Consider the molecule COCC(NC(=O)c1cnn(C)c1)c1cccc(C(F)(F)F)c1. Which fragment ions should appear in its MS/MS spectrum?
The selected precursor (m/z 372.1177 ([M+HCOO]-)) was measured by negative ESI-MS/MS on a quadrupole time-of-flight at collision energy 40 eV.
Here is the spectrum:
81.0457 (336), 96.0460 (66), 123.0565 (218), 145.0279 (113), 186.0536 (50), 212.0347 (62), 254.0736 (93), 274.0794 (124), 292.0703 (161), 294.0854 (999)
Ion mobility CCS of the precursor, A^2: 185.5
